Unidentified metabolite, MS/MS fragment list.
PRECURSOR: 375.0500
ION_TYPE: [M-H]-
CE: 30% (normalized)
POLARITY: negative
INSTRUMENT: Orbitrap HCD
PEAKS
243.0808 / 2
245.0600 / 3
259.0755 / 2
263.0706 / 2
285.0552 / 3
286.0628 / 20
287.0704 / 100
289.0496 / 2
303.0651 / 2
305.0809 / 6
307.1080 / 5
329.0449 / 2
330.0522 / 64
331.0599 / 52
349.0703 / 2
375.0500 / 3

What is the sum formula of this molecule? C21H12O7
Q: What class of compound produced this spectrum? Organoheterocyclic compounds > Benzopyrans > 1-benzopyrans
Connectivity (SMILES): c1(C(=O)O)ccc2c(c1)C1(OC2=O)c2ccc(O)cc2Oc2cc(O)ccc21
Proper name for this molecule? 6-Carboxyfluorescein
